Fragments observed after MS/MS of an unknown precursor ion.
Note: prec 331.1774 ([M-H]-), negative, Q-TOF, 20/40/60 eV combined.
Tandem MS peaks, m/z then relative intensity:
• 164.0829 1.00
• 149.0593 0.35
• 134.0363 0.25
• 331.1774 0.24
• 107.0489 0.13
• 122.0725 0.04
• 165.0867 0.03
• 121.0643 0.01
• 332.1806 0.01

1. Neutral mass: 332.1848
2. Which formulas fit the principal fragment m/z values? 164.0829 C8H10N3O-; 149.0593 C9H9O2-; 134.0363 C6H4N3O-
3. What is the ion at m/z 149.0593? C9H9O2-
4. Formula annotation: C17H24N4O3
5. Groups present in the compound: amide, urea, pyridine
6. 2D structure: CC(=O)N(C)c1ccc(NC(=O)NC2CCCC3OCCC23)cn1
